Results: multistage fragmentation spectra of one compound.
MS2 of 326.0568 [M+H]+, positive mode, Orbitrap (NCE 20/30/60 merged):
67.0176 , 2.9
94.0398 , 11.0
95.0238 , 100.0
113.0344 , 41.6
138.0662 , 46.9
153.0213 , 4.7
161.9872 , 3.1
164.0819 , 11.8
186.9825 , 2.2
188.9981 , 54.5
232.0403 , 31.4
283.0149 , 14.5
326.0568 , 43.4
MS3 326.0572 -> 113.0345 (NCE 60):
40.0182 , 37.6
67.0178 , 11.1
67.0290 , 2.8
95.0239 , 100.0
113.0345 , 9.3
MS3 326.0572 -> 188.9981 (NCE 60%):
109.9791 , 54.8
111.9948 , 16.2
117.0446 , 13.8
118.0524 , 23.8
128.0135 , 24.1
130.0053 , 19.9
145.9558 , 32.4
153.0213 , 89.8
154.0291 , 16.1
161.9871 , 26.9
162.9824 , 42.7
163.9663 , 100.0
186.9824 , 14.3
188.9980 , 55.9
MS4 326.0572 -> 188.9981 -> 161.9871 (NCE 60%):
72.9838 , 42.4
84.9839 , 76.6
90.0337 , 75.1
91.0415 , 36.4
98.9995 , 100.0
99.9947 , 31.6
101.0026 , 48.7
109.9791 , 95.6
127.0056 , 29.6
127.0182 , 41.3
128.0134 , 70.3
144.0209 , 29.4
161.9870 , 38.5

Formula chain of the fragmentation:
C13H14Cl2N5O+ -(C6H7N3O)-> C7H7Cl2N2+ -(CHN)-> C6H6Cl2N+
Composition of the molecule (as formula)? C13H13Cl2N5O. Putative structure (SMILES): O=C(c1ccn[nH]1)N1CCN(c2ncc(Cl)cc2Cl)CC1.
